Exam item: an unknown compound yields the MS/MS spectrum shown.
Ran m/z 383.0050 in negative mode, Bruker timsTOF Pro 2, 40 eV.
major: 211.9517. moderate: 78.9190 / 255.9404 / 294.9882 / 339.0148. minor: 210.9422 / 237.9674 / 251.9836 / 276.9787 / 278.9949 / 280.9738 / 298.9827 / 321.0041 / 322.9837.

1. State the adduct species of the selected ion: [M-H]-
2. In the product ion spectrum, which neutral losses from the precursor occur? CO2 (carbon dioxide) to 339.0148
3. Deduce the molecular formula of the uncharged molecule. C15H14BrFN2O4
4. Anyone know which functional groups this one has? carboxylic acid, amide, benzene ring, indole, morpholine, aryl fluoride, aryl bromide
5. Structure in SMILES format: O=C(O)CC1CN(C(=O)c2cc3c(F)cc(Br)cc3[nH]2)CCO1
